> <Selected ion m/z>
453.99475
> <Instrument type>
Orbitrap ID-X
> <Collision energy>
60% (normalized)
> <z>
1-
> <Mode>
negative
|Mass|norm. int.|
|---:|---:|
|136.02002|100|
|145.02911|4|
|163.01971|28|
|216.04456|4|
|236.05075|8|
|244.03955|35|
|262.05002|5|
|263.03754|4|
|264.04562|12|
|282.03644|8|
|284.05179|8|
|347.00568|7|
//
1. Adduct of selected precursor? [M+Cl]-
2. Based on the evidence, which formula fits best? C17H10F5NO4S
3. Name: (Rac)-PT2399
4. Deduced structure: N#Cc1cc(F)cc(Oc2ccc(S(=O)(=O)C(F)F)c3c2CC(F)(F)C3O)c1
